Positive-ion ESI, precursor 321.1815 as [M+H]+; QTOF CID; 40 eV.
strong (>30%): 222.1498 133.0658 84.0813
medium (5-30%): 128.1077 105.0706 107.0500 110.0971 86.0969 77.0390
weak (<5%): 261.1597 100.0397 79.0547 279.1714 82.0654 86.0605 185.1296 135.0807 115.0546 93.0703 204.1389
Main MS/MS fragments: 222.1498 C13H20NO2+; 133.0658 C9H9O+; 128.1077 C7H14NO+; 105.0706 C8H9+; 84.0813 C5H10N+. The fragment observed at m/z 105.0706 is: C8H9+. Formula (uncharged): C17H24N2O4. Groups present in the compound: amide, benzene ring, morpholine. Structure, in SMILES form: CC(=O)NCC(=O)N1CC(COc2ccccc2)OC(C)(C)C1.
